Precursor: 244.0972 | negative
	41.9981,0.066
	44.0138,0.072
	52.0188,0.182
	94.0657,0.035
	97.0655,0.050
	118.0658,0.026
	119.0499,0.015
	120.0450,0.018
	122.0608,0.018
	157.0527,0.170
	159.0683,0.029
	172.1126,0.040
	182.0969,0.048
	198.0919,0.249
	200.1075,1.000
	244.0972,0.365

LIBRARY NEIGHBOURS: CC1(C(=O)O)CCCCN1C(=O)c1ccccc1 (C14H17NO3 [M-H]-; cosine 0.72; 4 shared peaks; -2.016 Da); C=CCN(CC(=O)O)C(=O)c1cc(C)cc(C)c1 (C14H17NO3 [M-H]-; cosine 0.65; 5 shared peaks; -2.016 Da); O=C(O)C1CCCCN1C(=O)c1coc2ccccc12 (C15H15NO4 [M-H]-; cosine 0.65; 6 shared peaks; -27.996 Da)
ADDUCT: [M-H]-
FORMULA: C14H15NO3
GROUPS: carboxylic acid; amide; benzene ring; piperidine; pyrrolidine
SMILES: O=C(O)C1C2CCC(C2)N1C(=O)c1ccccc1
INSTRUMENT: Orbitrap ID-X
COLLISION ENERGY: NCE 30%
